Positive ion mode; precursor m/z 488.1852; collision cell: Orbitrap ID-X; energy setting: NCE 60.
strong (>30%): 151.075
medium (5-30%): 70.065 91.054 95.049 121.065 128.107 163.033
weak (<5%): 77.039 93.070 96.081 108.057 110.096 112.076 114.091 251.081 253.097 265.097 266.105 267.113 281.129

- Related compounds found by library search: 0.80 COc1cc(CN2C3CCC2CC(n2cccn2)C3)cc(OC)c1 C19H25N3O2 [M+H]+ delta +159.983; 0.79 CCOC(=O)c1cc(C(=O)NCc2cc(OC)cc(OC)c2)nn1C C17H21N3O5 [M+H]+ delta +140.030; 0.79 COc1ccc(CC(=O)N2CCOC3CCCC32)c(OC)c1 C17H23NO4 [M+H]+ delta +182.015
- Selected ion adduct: [M+H]+
- Monoisotopic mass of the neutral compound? 487.1777
- Candidate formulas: C18H28F3N3O9 (+0.3 ppm), C24H29N3O6S (+0.4 ppm), C22H31F2N3O3S2 (+0.9 ppm), C14H33ClF2N5O7P (+1.0 ppm), C14H30ClF4N7O3S (+4.9 ppm); 144 CHNOPSFCl formulas within 5 ppm
- Which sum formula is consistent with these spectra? C24H29N3O6S
- Precursor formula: C24H30N3O6S+
- Main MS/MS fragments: 163.033 C8H7N2S+; 151.075 C9H11O2+; 128.107 C7H14NO+; 121.065 C8H9O+; 91.054 C7H7+
- SMILES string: COc1cc(CS(=O)(=O)c2nc3ccccc3n2CC(=O)N2CC(C)OC(C)C2)cc(OC)c1
